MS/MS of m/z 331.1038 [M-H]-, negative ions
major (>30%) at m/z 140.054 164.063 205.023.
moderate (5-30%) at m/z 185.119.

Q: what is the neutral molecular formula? C16H17FN4OS
Rings/DBs: 10
Structure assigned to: 2-tert-butyl-N-(5-fluoro-1-methyl-1H-1,3-benzodiazol-2-yl)-1,3-thiazole-4-carboxamide
Structure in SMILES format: Cn1c(NC(=O)c2csc(C(C)(C)C)n2)nc2cc(F)ccc21
Instrument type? Bruker timsTOF Pro 2
CE: 40 eV
CCS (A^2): 260.2
